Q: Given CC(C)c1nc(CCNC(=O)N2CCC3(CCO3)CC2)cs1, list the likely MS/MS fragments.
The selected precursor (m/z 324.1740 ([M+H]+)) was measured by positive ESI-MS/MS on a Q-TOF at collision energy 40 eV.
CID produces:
WEAK (up to 5%): m/z 128.1077 [C7H14NO+] 110.0970 [C7H12N+] 85.0111
MEDIUM (5 to 30%): m/z 139.0458 [C7H9NS+]
STRONG (over 30%): m/z 197.0749 [C9H13N2OS+] 154.0691 [C8H12NS+]
CCS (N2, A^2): 180.0
